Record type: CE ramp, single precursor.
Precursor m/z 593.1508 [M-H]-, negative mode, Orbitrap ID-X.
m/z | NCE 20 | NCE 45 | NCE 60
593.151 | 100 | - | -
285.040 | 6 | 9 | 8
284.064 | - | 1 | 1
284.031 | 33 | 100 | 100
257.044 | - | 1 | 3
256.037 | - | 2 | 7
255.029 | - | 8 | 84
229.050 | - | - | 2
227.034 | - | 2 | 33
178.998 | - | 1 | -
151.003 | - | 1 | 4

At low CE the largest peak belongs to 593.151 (C27H29O15-); by high CE, 284.031 (C15H8O6-) is largest.
Fragments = 284.031 C15H8O6-, 255.029 C14H7O5-
Formula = C27H30O15
Np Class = Shikimates and Phenylpropanoids; Flavonoids
Name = Kaempferol-3-glucorhamnoside
Smiles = CC1OC(OC2C(Oc3c(-c4ccc(O)cc4)oc4cc(O)cc(O)c4c3=O)OC(CO)C(O)C2O)C(O)C(O)C1O
